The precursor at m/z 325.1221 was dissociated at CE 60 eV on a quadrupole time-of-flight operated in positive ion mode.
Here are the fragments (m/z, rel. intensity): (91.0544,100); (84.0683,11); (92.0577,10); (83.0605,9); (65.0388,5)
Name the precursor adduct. [M+H]+. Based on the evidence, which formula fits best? C15H20N2O4S. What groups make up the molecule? lactone; tertiary amine; sulfonamide; benzene ring; piperazine. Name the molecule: 3-(4-phenylmethanesulfonylpiperazin-1-yl)oxolan-2-one. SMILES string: O=C1OCCC1N1CCN(S(=O)(=O)Cc2ccccc2)CC1.
